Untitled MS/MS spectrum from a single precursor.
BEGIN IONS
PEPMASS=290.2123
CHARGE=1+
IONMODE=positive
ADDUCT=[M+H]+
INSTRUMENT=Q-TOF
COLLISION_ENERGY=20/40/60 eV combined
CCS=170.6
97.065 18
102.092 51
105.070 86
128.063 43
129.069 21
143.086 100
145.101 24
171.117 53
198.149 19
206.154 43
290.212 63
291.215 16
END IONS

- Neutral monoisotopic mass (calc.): 289.2042
- Precursor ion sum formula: C18H28NO2+
- Fragment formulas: 206.154 C13H20NO+, 171.117 C13H15+, 145.101 C11H13+, 143.086 C11H11+, 129.069 C10H9+, 128.063 C10H8+, 105.070 C8H9+, 102.092 C5H12NO+
- Fragment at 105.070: C8H9+
- Which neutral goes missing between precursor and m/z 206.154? C5H8O
- Which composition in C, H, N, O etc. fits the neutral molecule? C18H27NO2
- What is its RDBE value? 6
- Key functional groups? amide; benzene ring
- Structure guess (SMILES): Cc1ccccc1C1(CNC(=O)CC(C)C)CCOCC1
